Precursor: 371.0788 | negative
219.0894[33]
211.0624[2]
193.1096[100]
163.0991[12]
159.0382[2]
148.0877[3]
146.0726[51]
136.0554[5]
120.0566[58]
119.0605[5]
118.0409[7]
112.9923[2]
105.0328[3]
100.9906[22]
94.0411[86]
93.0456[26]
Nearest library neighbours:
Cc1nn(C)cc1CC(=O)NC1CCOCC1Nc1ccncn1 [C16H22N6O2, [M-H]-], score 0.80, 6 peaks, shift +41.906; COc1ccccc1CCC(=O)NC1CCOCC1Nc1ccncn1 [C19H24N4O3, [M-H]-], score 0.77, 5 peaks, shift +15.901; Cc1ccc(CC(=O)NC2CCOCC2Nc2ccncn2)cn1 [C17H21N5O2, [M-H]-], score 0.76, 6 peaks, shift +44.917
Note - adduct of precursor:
[M+Cl]-
Molecular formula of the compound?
C14H17ClN6O2
Q: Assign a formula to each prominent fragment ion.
219.0894 C10H11N4O2-, 193.1096 C9H13N4O-, 146.0726 C8H8N3-, 120.0566 C6H6N3-, 94.0411 C4H4N3-
Double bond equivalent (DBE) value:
9
Putative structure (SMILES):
O1CCC(NC(=O)Cn2cc(Cl)cn2)C(Nc2ccncn2)C1
MS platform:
Bruker timsTOF Pro 2
Collision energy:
60 eV
Collision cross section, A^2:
183.2
